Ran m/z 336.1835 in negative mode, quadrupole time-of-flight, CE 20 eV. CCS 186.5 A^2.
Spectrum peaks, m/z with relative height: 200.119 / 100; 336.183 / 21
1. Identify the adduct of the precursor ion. [M-H]-
2. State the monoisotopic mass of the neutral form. 337.1903
3. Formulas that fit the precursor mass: C19H23N5O (+1.5 ppm), C19H31NS2 (+2.9 ppm), C14H23F4N5 (+5.4 ppm), C15H29ClFN3O2 (-7.3 ppm); 23 CHNOPSFCl formulas within 10 ppm
4. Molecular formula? C19H23N5O
5. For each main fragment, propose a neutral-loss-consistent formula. 200.119 C12H14N3-
6. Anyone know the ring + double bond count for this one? 11
7. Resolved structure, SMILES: Cc1ccc2[nH]c(C3CCCN3C(=O)Cc3c(C)n[nH]c3C)nc2c1
